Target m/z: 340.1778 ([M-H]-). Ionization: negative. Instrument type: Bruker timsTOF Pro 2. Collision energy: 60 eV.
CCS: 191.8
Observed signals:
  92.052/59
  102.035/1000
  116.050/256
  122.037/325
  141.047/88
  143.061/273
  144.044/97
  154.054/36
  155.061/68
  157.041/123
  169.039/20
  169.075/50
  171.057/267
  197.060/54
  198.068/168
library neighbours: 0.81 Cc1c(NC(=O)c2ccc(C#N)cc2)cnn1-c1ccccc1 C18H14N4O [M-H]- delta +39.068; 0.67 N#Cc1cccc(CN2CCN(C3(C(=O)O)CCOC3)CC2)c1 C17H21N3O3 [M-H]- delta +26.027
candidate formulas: C18H23N5O2 (-0.3 ppm), C18H31NOS2 (+1.1 ppm), C13H24ClN9 (+2.2 ppm), C13H29FN3O4P (-8.5 ppm); 28 CHNOPSFCl formulas within 10 ppm
formula: C18H23N5O2
fragments: 198.068 C11H8N3O-, 171.057 C10H7N2O-, 155.061 C10H7N2-, 154.054 C10H6N2-, 143.061 C9H7N2-, 141.047 C9H5N2-, 122.037 C5H4N3O-, 92.052 C6H6N-
smiles: Cc1c(NC(=O)N2CCN3CCOCC3C2)cnn1-c1ccccc1
